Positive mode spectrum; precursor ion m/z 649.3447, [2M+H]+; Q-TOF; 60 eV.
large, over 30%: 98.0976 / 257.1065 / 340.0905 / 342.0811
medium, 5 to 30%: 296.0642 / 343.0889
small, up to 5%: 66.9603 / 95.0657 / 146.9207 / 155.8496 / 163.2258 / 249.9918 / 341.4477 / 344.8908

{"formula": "C16H24N2O5", "precursor_ion": "C32H49N4O10+", "smiles": "C1COC(CC(=O)O)CN1C(=O)C1CC(=O)N(C2CCCC2)C1", "name": "2-[4-(1-cyclopentyl-5-oxopyrrolidine-3-carbonyl)morpholin-2-yl]acetic acid"}
